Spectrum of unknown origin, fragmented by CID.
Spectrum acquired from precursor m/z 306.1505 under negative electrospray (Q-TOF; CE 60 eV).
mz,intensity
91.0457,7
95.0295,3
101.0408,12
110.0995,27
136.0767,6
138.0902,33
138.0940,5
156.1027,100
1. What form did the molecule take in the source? [M-H]-
2. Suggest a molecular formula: C17H22FNO3
3. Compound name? 3-{1-[2-(3-fluorophenyl)propanoyl]piperidin-2-yl}propanoic acid
4. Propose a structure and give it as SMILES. CC(C(=O)N1CCCCC1CCC(=O)O)c1cccc(F)c1
